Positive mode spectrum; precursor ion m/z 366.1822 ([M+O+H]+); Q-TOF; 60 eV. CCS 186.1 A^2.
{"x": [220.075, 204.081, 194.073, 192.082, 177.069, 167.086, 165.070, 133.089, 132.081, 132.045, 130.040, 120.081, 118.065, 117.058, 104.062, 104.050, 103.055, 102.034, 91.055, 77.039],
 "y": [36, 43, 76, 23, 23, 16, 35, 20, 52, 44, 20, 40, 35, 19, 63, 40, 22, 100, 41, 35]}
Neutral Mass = 349.1790
Candidate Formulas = C10H26ClF2N7O2 (-1.3 ppm), C21H23N3O2 (+2.8 ppm), C11H21F2N9O2 (+4.0 ppm); 38 CHNOPSFCl formulas within 10 ppm
Formula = C21H23N3O2
Precursor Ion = C21H24N3O3+
Fragments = 204.081 C15H10N+; 132.081 C9H10N+; 132.045 C8H6NO+; 120.081 C8H10N+; 104.062 C8H8+; 104.050 C7H6N+; 102.034 C7H4N+; 91.055 C7H7+
Smiles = c1ccc(CNC(=O)COc2ccc(C#N)cc2)cc1CN1CCCC1
Name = 2-(4-cyanophenoxy)-N-({3-[(pyrrolidin-1-yl)methyl]phenyl}methyl)acetamide
